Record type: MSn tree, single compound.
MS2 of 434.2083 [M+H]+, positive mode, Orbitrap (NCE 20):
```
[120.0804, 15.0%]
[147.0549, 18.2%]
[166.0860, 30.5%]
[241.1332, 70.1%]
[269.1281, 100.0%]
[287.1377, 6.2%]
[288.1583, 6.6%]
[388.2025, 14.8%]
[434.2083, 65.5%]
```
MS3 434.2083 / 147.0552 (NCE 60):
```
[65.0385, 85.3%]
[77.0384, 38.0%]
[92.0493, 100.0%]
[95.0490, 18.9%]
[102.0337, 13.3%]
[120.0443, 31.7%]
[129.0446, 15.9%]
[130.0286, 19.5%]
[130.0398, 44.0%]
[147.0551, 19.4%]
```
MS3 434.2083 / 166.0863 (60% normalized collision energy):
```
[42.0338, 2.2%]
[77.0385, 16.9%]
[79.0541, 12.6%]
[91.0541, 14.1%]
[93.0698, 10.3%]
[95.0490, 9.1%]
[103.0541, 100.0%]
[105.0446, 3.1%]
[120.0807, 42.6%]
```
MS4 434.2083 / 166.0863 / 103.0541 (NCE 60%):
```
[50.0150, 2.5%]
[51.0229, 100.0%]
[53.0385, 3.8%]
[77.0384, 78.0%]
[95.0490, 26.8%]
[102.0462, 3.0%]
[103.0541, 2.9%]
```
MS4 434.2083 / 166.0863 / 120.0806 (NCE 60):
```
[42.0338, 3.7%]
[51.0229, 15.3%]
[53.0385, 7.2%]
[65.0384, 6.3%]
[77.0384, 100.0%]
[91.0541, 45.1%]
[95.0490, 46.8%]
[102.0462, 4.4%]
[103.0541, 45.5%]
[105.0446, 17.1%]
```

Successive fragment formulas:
C25H28N3O4+, minus C17H21NO3 gives C8H7N2O+
C25H28N3O4+, minus C16H16N2O2 gives C9H12NO2+, minus CH5NO2 gives C8H7+
C25H28N3O4+, minus C16H16N2O2 gives C9H12NO2+, minus CH2O2 gives C8H10N+
- Molecular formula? C25H27N3O4
- Annotation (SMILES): n1(CC2CCC(C(=O)NC(Cc3ccccc3)C(=O)O)CC2)cnc2ccccc2c1=O
